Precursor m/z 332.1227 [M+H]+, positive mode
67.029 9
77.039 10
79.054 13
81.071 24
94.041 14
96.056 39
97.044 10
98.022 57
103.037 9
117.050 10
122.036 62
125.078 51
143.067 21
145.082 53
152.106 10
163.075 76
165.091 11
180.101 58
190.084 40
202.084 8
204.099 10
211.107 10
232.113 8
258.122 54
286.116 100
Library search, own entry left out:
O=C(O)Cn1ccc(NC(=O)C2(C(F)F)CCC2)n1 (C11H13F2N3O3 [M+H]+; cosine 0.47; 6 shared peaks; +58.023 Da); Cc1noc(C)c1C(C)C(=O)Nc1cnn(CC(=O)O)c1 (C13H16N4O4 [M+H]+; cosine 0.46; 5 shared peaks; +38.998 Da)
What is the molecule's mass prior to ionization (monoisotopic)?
331.1144
Molecular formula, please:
C14H16F3N3O3
Formula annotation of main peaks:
286.116 C13H15F3N3O+; 180.101 C8H13F3N+; 98.022 C2H3F3N+
Characteristic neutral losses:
CH2O2 (formic acid (or H2O + CO)) to 286.116
Predicted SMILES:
O=C(O)c1cnc(C(=O)NC(C2CCCCC2)C(F)(F)F)cn1
Which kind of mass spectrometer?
Bruker timsTOF Pro 2
Collision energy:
40 eV
CCS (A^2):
183.8
